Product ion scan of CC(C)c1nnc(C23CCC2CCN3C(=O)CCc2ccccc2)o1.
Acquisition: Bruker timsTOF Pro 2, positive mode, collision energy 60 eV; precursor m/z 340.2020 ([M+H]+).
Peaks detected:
77.039 <17> C6H5+, 79.054 <14> C6H7+, 80.050 <6> C5H6N+, 81.057 <6> C5H7N+, 82.065 <25> C5H8N+, 91.055 <32> C7H7+, 94.066 <6> C6H8N+, 96.081 <100> C6H10N+, 103.055 <14> C8H7+, 105.070 <77> C8H9+, 121.077 <7> C7H9N2+, 138.103 <21> C7H12N3+
